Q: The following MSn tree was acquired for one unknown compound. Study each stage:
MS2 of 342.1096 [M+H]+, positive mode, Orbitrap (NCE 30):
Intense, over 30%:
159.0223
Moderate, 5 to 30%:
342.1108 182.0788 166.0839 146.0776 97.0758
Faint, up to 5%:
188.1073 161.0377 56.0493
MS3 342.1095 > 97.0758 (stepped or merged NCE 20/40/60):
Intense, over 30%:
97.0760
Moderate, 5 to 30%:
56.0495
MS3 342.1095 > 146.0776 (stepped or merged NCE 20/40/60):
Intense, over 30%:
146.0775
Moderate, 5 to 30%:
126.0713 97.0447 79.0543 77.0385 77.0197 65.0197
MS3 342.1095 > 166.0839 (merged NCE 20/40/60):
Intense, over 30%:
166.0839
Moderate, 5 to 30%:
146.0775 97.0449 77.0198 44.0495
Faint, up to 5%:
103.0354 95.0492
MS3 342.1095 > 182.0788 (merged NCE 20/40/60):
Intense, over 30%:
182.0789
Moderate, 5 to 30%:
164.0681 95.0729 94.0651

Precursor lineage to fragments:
C12H19F3N3O3S+ -(C7H10F3NO3S)-> C5H9N2+
C12H19F3N3O3S+ -(C5H9FN2O3S)-> C7H10F2N+
C12H19F3N3O3S+ -(C5H8N2O3S)-> C7H11F3N+
C12H19F3N3O3S+ -(C5H8N2O2S)-> C7H11F3NO+
Provide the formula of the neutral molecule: C12H18F3N3O3S
Write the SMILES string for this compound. Cc1c(S(=O)(=O)N2CCCC(O)(C(F)(F)F)CC2)cnn1C
